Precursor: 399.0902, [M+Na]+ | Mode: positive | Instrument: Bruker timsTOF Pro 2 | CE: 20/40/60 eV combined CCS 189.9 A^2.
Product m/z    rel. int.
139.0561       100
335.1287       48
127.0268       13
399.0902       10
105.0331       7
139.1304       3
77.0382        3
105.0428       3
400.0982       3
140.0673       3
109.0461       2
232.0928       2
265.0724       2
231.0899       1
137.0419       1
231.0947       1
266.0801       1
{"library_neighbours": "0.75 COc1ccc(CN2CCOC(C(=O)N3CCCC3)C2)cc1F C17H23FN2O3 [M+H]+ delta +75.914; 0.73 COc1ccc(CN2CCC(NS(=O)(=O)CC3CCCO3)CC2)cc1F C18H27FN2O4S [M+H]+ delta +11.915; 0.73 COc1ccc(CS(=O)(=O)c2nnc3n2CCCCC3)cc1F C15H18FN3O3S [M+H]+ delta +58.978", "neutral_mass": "376.1005", "formula": "C17H17FN4O3S", "precursor_ion": "C17H17FN4NaO3S+", "fragments": "139.0561 C8H8FO+; 105.0331 C7H5O+", "diagnostic_ions": "109.0461 = fluorobenzyl; 77.0382 = phenyl", "rdbe": "11", "groups": "sulfone, methoxy, benzene ring, pyridine, aryl fluoride", "smiles": "CCn1c(-c2ccccn2)nnc1S(=O)(=O)Cc1ccc(OC)c(F)c1", "name": "2-{4-ethyl-5-[(3-fluoro-4-methoxyphenyl)methanesulfonyl]-4H-1,2,4-triazol-3-yl}pyridine"}
